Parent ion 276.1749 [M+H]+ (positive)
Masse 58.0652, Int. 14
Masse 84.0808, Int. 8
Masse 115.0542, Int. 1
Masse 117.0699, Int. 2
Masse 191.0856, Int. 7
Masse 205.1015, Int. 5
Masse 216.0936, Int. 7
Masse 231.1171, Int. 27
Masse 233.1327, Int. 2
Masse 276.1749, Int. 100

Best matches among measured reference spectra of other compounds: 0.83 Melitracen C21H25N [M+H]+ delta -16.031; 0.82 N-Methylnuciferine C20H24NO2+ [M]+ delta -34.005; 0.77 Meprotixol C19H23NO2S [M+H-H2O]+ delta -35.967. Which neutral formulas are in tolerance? C20H21N (+0.8 ppm), C7H20F3N7O (-1.9 ppm), C12H25N3O2S (+3.2 ppm); 6 CHNOPSFCl formulas within 5 ppm. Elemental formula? C20H21N. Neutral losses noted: C2H7N (dimethylamine or ethylamine) to 231.1171. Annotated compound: cyclobenzaprine. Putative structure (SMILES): CN(C)CCC=C1c2ccccc2C=Cc2ccccc21. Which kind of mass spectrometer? Orbitrap ID-X. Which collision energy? NCE 20%.
